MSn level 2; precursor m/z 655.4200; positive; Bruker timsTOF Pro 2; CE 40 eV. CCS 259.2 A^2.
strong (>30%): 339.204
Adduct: [2M+Na]+
Formula: C19H28N2O2
Fragments: 339.204 C19H28N2NaO2+
